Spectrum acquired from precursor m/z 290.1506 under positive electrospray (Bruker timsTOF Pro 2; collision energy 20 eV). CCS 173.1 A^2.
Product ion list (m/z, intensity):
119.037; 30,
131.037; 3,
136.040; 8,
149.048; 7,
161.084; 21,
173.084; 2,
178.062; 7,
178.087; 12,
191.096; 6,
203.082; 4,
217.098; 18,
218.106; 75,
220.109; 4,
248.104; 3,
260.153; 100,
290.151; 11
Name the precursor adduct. [M+H]+. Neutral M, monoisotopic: 289.1426. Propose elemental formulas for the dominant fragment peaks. 220.109 C11H14N3O2+, 203.082 C11H11N2O2+, 178.062 C8H8N3O2+. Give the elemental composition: C15H19N3O3. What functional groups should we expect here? amide; benzene ring. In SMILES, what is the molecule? CC(C)Oc1ccc(-c2nonc2NC(=O)C(C)C)cc1.
